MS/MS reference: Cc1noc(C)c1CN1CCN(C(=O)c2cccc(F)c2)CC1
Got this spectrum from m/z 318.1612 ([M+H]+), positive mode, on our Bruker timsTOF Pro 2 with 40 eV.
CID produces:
dominant (> 30 %)	68.050 [C4H6N+] 110.060 [C6H8NO+] 123.025 [C7H4FO+]
intermediate (5–30 %)	95.030 [C6H4F+] 166.067 [C9H9FNO+] 209.109 [C11H14FN2O+]
